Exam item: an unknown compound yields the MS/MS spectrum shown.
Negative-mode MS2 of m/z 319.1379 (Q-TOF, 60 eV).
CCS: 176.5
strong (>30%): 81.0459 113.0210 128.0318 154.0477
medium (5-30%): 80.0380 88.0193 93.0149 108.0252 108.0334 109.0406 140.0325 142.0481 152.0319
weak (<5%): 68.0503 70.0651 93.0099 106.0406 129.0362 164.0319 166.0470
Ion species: [M-H]-
From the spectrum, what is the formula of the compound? C16H18F2N4O
Output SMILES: Cc1[nH]ncc1C(=O)N1CCCN(c2ccc(F)c(F)c2)CC1
